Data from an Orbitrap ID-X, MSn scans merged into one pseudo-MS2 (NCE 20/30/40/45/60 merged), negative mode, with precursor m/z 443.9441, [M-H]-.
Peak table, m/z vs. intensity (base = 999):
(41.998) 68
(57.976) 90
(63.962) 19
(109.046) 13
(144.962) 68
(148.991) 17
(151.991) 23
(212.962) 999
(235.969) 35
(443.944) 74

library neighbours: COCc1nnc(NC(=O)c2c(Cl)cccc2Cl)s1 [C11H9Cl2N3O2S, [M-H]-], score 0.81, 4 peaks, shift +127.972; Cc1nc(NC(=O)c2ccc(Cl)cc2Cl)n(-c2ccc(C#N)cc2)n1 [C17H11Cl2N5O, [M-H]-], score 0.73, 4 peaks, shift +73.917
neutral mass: 444.9525
formula: C16H10Cl2FN3O3S2
groups: amide, sulfone, benzene ring, aryl fluoride, aryl chloride
name: 2,4-dichloro-N-{5-[(2-fluorobenzyl)sulfonyl]-1,3,4-thiadiazol-2-yl}benzamide
smiles: O=C(Nc1nnc(S(=O)(=O)Cc2ccccc2F)s1)c1ccc(Cl)cc1Cl
